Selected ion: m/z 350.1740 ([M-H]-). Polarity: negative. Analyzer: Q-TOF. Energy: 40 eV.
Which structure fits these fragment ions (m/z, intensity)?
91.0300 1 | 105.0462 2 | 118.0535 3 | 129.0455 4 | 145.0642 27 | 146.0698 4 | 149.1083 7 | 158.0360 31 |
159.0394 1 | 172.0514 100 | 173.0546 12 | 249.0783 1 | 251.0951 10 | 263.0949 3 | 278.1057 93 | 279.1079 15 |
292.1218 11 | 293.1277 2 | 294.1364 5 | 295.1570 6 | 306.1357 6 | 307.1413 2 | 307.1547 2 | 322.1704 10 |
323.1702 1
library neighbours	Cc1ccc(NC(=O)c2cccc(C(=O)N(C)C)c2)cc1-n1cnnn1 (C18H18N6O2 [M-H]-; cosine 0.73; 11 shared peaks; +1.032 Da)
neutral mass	351.1808
formula	C18H21N7O
smiles	CCN(CC)c1ccc(C(=O)Nc2ccc(C)c(-n3cnnn3)c2)cn1
